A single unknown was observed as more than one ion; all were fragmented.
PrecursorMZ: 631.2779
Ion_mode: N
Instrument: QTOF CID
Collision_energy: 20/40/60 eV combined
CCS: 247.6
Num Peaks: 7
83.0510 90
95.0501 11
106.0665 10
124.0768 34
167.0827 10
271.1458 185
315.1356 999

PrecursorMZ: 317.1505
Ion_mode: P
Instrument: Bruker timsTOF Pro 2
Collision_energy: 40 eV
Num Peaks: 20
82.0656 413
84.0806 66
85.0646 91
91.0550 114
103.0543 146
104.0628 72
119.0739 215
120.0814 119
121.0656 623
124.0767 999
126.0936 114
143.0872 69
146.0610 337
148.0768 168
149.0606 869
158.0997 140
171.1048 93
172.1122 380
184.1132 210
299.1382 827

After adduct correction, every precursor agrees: 316.1426 from 631.2779 as [2M-H]-, 316.1432 from 317.1505 as [M+H]+.
1. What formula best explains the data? C17H20N2O4
2. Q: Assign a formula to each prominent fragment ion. from the [M+H]+ precursor, 299.1382 C17H19N2O3+; 149.0606 C9H9O2+; 124.0767 C7H10NO+; 121.0656 C8H9O+; 82.0656 C5H8N+
3. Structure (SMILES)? Cc1cc(CNC(=O)C(C)c2c(C)noc2C)ccc1C(=O)O
